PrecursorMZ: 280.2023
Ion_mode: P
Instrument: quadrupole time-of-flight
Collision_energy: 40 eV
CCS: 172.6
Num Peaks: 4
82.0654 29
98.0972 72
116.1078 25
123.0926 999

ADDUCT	[M+H]+
FORMULA	C15H25N3O2
GROUPS	amide, alcohol, pyrrolidine, pyrazole
SMILES	CCC1CN(C(=O)CC(C)c2c(C)n[nH]c2C)CC1O
